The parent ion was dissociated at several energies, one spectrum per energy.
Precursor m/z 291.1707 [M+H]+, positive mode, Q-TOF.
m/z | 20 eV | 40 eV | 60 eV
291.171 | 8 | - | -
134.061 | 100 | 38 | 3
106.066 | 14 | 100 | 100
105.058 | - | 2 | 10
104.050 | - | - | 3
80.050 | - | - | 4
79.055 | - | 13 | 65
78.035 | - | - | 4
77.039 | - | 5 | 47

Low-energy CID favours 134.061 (C8H8NO+), whereas high-energy CID favours 106.066 (C7H8N+).
- Identify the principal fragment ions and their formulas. 134.061 C8H8NO+, 106.066 C7H8N+, 105.058 C7H7N+, 79.055 C6H7+, 77.039 C6H5+
- Elemental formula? C16H22N2O3
- Structure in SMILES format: O=C(NC1CC(O)C12CCOCC2)c1cc[nH]c1C1CC1
